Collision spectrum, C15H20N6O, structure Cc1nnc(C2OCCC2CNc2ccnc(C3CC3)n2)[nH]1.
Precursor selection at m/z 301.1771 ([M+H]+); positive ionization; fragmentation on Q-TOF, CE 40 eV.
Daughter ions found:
        #       M/Z Intensity       Ion
=======================================
        1   136.087       999  C7H10N3+
        2   166.098       712 C8H12N3O+
        3   148.087       583  C8H10N3+
        4   112.051       169  C4H6N3O+
        5   119.061       131   C7H7N2+
        6   138.103        95  C7H12N3+
        7   154.098        71 C7H12N3O+
        8    83.050        63    C5H7O+
        9    96.056        51   C4H6N3+
       10   110.035        40  C4H4N3O+
       11   301.177        36 C15H21N6O+
       12   124.087        23  C6H10N3+
       13   107.061        21   C6H7N2+
       14    95.061        21
CCS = 174.8
